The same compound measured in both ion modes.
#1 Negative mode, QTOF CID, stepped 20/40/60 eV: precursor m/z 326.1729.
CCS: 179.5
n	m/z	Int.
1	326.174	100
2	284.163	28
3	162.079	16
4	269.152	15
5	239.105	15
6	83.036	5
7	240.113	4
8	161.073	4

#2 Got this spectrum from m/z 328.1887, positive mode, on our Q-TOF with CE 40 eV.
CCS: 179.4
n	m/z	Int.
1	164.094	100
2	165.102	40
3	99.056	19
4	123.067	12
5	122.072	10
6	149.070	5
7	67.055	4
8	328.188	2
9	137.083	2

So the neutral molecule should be 327.1802 from 326.1729 as [M-H]-; 327.1814 from 328.1887 as [M+H]+.
formula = C16H21N7O
fragments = from the [M-H]- precursor, 284.163 C14H18N7-; 162.079 C7H8N5-; 161.073 C9H9N2O-
smiles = CCc1cc(NC2CCC(Cc3nnc(C)o3)C2)n2ncnc2n1
